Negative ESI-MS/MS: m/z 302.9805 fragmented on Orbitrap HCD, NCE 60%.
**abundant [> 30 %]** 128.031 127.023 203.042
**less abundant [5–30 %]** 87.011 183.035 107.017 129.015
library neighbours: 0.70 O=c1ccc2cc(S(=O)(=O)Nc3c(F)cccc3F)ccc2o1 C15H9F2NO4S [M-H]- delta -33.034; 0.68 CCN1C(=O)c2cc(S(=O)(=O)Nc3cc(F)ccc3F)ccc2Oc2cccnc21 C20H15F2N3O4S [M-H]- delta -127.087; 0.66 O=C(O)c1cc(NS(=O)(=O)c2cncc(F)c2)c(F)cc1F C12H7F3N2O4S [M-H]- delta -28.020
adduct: [M-H]-
formula: C11H7ClF2N2O2S
precursor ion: C11H6ClF2N2O2S-
smiles: O=S(=O)(Nc1ccc(F)c(F)c1)c1cccnc1Cl
